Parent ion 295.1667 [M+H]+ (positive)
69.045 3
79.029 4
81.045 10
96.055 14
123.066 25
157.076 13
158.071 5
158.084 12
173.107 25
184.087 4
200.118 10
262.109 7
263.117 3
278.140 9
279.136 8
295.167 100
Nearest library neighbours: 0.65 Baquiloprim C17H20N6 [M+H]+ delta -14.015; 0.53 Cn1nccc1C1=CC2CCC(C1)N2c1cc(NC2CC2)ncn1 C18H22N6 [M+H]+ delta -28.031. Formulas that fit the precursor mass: C18H21F3 (-0.4 ppm), C16H18N6 (+0.4 ppm), C8H22N8O2S (+2.7 ppm), C15H22F4O (-4.3 ppm); 12 CHNOPSFCl formulas within 5 ppm. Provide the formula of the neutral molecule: C16H18N6. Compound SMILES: Nc1ccnc(CNc2ncnc3ccc(C(C)C)cc23)n1. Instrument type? Orbitrap ID-X, MSn scans merged into one pseudo-MS2. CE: NCE 20/40/45/60 merged.
